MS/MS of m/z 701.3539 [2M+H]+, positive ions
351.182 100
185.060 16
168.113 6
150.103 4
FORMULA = C20H22N4O2
GROUPS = amide; methoxy; benzene ring
SMILES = CCc1nnc2n1CC(NC(=O)c1cc3ccccc3cc1OC)CC2
NAME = N-{3-ethyl-5H,6H,7H,8H-[1,2,4]triazolo[4,3-a]pyridin-6-yl}-3-methoxynaphthalene-2-carboxamide
INSTRUMENT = Bruker timsTOF Pro 2
COLLISION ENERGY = stepped 20/40/60 eV
CCS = 267.6
